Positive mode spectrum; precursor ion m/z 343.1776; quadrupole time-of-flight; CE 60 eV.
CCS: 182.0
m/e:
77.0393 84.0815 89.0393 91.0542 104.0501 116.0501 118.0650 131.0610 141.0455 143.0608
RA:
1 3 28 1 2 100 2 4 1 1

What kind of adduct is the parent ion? [M+H]+. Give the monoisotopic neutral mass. 342.1692. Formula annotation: C18H22N4O3. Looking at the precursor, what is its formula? C18H23N4O3+. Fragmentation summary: 131.0610 C8H7N2+; 116.0501 C8H6N+; 89.0393 C7H5+; 84.0815 C5H10N+. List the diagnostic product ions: 84.0815 = tetrahydropyridinium (piperidine type). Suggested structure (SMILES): O=C1OCCN1Cc1nc(-c2cccc(CN3CCCCC3)c2)no1.
